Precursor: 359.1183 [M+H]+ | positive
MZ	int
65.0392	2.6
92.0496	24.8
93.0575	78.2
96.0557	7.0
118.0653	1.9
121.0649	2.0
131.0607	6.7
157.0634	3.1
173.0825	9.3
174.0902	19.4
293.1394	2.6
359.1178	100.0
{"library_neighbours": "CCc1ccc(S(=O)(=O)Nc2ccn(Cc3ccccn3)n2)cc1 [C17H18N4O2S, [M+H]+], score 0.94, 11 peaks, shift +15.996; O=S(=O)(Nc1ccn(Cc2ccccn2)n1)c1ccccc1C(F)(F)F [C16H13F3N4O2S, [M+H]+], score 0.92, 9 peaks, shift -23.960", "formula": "C17H18N4O3S", "fragments": "173.0825 C9H9N4+; 96.0557 C4H6N3+; 93.0575 C6H7N+; 92.0496 C6H6N+", "smiles": "CCOc1ccc(S(=O)(=O)Nc2ccn(Cc3ccccn3)n2)cc1", "name": "4-ethoxy-N-{1-[(pyridin-2-yl)methyl]-1H-pyrazol-3-yl}benzene-1-sulfonamide", "instrument": "Bruker timsTOF Pro 2", "collision_energy": "20/40/60 eV combined", "ccs": "185.3"}
